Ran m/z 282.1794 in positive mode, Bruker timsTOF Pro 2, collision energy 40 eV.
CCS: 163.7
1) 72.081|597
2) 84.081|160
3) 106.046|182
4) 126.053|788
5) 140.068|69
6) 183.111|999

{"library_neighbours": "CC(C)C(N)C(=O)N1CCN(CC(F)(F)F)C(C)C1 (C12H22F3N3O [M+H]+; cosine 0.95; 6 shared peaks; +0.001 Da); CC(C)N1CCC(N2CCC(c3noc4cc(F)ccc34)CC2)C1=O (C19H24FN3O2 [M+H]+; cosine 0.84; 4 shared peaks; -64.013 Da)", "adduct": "[M+H]+", "formula": "C12H22F3N3O", "precursor_ion": "C12H23F3N3O+", "smiles": "CCCC(N)C(=O)N1CCN(CC(F)(F)F)C(C)C1"}
